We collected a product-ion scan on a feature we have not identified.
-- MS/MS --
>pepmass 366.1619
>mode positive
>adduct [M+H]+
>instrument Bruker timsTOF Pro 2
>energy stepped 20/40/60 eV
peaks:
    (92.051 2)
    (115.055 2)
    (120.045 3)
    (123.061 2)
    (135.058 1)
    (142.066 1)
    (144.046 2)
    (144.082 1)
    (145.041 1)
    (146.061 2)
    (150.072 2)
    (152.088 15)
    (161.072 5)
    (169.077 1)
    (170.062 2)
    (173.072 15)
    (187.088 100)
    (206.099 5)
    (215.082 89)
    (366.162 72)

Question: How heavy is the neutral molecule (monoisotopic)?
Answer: 365.1540
Question: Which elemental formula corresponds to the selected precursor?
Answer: C21H21FN3O2+
Question: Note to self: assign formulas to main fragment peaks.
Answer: 215.082 C12H11N2O2+, 206.099 C12H13FNO+, 152.088 C9H11FN+
Question: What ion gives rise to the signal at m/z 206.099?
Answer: C12H13FNO+
Question: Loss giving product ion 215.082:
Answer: C9H10FN
Question: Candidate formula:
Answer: C21H20FN3O2
Question: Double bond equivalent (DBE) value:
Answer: 13
Question: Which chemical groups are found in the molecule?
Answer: amide; benzene ring; pyrimidine; aryl fluoride
Question: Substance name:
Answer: 2-[4-(7-fluoro-1,2,3,4-tetrahydroisoquinolin-2-yl)-4-oxobutyl]-3,4-dihydroquinazolin-4-one
Question: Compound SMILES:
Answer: O=C(CCCc1nc2ccccc2c(=O)[nH]1)N1CCc2ccc(F)cc2C1
